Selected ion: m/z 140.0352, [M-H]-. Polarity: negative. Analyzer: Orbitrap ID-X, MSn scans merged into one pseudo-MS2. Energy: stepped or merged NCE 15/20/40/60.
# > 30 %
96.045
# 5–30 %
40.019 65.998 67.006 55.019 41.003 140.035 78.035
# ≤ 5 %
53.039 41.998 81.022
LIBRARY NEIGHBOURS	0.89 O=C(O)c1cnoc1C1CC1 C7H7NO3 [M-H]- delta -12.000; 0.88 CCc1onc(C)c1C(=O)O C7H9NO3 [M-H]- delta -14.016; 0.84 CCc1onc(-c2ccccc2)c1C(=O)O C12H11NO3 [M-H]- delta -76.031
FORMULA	C6H7NO3
FRAGMENTS	96.045 C5H6NO-; 78.035 C5H4N-; 67.006 C3HNO-; 65.998 C3NO-; 40.019 C2H2N-
SMILES	CCc1oncc1C(=O)O
